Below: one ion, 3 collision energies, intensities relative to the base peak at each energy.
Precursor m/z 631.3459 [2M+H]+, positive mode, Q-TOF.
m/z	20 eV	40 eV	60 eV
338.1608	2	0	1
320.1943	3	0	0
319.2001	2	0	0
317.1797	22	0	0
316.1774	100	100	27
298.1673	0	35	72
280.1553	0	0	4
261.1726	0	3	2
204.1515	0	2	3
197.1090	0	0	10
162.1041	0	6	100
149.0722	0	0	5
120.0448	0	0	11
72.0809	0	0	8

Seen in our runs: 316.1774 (C16H22N5O2+) tops the low-energy scan, 162.1041 (C9H12N3+) tops the high-energy scan.
{"fragments": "316.1774 C16H22N5O2+, 298.1673 C16H20N5O+, 162.1041 C9H12N3+, 120.0448 C7H6NO+", "formula": "C16H21N5O2", "smiles": "Cc1cccnc1C(=O)NCC1CC(c2nncn2C)CC1O", "name": "N-{[(1R,2R,4S)-2-hydroxy-4-(4-methyl-4H-1,2,4-triazol-3-yl)cyclopentyl]methyl}-3-methylpyridine-2-carboxamide"}
